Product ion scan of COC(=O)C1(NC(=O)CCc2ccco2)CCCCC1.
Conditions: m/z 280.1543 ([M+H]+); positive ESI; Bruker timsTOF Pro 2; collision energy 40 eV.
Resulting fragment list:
#,m/e,intensity
1,81.034,31
2,81.070,12
3,98.097,100
4,109.065,2
5,141.092,6
CCS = 158.5
